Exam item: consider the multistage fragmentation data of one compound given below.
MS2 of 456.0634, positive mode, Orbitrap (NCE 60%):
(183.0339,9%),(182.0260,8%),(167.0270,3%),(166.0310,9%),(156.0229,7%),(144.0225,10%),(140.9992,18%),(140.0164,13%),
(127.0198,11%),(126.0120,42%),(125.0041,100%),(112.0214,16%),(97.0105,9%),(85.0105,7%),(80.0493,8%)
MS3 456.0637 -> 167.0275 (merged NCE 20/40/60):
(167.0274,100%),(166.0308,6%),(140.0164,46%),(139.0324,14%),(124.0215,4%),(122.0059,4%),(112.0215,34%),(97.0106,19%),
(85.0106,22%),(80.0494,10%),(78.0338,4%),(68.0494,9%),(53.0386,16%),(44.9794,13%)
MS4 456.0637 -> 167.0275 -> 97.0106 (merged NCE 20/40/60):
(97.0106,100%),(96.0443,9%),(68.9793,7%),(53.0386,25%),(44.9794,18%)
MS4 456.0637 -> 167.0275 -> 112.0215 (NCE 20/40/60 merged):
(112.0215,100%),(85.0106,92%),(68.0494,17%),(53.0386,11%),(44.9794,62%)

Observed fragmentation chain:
C16H18N5O7S2+ -(C9H11N3O6S)-> C7H7N2OS+ -(C2H2N2O)-> C5H5S+
C16H18N5O7S2+ -(C9H11N3O6S)-> C7H7N2OS+ -(C2HNO)-> C5H6NS+
What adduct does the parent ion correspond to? [M+H]+. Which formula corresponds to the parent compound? C16H17N5O7S2. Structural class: Beta lactams. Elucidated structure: C(OC(C)=O)C1=C(C(=O)O)N2C(=O)C(NC(=O)C(=NOC)c3csc(N)n3)C2SC1. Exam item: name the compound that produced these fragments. cefotaxime.
